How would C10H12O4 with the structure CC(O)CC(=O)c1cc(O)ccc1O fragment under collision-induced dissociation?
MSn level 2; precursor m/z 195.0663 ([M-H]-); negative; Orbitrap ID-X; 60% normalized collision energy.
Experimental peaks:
[41.0029]=0.03 = C2HO-|[59.0135]=0.10|[81.0343]=0.04 = C5H5O-|[108.0214]=1.00 = C6H4O2-|[109.0292]=0.30 = C6H5O2-|[150.0318]=0.05 = C8H6O3-|[151.0397]=0.03 = C8H7O3-
